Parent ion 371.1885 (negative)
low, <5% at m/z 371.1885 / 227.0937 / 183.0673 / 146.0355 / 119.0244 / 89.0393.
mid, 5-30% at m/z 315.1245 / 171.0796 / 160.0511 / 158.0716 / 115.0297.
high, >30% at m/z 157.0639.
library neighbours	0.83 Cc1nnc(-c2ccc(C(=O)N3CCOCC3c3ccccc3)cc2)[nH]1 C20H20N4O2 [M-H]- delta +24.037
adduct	[M-H]-
neutral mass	372.1950
candidate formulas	C14H33ClN4O3S (-1.1 ppm), C23H24N4O (+2.1 ppm), C19H32O5S (-3.4 ppm), C17H26F2N4O3 (-4.1 ppm); 31 CHNOPSFCl formulas within 5 ppm
formula	C23H24N4O
name	(1R,3R,5S)-8-[4-(5-methyl-4H-1,2,4-triazol-3-yl)benzoyl]-3-phenyl-8-azabicyclo[3.2.1]octane
smiles	Cc1nc(-c2ccc(C(=O)N3C4CCC3CC(c3ccccc3)C4)cc2)n[nH]1
instrument	Orbitrap ID-X
collision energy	75% (normalized)
